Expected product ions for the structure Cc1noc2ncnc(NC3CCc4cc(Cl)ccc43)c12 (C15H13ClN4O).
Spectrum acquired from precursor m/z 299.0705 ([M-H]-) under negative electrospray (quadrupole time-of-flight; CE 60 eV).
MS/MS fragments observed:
90.010	177	C4N3-
106.041	999	C5H4N3-
119.024	193	C6H3N2O-
121.040	150
122.035	214	C5H4N3O-
147.031	651	C6H3N4O-
148.039	961	C6H4N4O-
149.047	510	C6H5N4O-
